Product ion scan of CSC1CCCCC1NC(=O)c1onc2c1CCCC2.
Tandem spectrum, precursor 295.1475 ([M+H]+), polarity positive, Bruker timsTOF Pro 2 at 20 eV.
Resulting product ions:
81.0700, int 29 <C6H9+>
129.0738, int 100 <C7H13S+>
167.0815, int 2 <C8H11N2O2+>
247.1443, int 7 <C14H19N2O2+>
